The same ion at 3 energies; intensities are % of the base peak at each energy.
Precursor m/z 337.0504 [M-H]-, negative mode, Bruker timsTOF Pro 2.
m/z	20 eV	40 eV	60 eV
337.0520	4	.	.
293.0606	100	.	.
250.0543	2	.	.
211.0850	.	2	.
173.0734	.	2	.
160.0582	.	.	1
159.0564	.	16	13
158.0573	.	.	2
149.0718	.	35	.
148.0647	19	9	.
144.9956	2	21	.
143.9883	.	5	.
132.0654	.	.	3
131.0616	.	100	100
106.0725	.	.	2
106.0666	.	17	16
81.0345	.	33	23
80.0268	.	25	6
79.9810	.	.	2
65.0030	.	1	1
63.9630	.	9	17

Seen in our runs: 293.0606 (C13H13N2O4S-) tops the low-energy scan, 131.0616 (C8H7N2-) tops the high-energy scan.
Fragments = 293.0606 C13H13N2O4S-; 149.0718 C8H9N2O-; 148.0647 C8H8N2O-; 144.9956 C5H5O3S-; 131.0616 C8H7N2-; 106.0666 C7H8N-; 81.0345 C5H5O-; 80.0268 C5H4O-
Formula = C14H14N2O6S
Smiles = Cc1cccc(C(N)=O)c1NS(=O)(=O)c1cc(C(=O)O)oc1C
